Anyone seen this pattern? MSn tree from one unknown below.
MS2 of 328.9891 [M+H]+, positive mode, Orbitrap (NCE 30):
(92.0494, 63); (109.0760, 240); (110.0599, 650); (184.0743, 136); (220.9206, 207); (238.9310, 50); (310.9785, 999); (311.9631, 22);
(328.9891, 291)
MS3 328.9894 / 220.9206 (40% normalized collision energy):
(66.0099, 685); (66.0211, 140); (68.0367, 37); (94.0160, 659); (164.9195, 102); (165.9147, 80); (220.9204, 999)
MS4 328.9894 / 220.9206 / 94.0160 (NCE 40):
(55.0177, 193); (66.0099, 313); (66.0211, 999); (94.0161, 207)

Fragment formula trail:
C10H10IN4O+, minus C6H8N2 gives C4H2IN2O+, minus I gives C4H2N2O+
{"formula": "C10H9IN4O", "smiles": "O=C(NCc1ccccn1)c1[nH]ncc1I"}
